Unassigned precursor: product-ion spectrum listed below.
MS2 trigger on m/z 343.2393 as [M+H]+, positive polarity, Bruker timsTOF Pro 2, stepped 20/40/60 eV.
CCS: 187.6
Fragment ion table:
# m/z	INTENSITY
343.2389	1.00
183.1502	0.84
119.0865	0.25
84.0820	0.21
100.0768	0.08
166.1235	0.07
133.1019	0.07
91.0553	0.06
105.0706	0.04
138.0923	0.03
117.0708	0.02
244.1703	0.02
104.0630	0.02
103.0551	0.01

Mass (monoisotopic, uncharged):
342.2307
Precursor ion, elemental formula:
C21H31N2O2+
MS2 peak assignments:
183.1502 C10H19N2O+, 166.1235 C10H16NO+, 133.1019 C10H13+, 119.0865 C9H11+, 105.0706 C8H9+, 100.0768 C5H10NO+, 91.0553 C7H7+, 84.0820 C5H10N+
Peak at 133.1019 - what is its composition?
C10H13+
The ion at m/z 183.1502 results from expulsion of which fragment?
C11H12O
Identify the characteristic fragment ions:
91.0553 = benzyl/tropylium; 84.0820 = tetrahydropyridinium (piperidine type)
Neutral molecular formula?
C21H30N2O2
How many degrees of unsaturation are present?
8
Groups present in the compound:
amide; lactam; benzene ring; piperidine
Annotated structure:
CCc1ccc(CCC(=O)N2CCC(N3CCCCC3=O)CC2)cc1
